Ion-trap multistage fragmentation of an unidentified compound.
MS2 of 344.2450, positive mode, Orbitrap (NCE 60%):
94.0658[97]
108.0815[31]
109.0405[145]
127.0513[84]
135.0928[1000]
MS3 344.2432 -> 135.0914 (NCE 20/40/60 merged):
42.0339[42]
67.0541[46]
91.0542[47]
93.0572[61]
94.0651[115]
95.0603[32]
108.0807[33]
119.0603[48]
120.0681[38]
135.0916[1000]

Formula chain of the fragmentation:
C19H30N5O+ -(C11H19N3O)-> C8H11N2+
adduct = [M+H]+
formula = C19H29N5O
smiles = CCC(CC)n1nc(C)cc1C(=O)N(C)C1CCCc2c1cnn2C
